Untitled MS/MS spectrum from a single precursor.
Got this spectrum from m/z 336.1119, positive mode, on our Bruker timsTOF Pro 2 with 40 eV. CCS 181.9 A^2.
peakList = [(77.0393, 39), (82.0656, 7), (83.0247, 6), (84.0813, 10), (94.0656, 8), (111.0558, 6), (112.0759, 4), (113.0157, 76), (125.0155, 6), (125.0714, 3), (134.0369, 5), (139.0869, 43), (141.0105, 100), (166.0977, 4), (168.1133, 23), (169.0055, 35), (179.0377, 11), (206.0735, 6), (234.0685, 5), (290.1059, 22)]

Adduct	[M+H]+
Formula	C16H18ClN3O3
Smiles	Cc1noc(C2CCCN(C(C(=O)O)c3cccc(Cl)c3)C2)n1
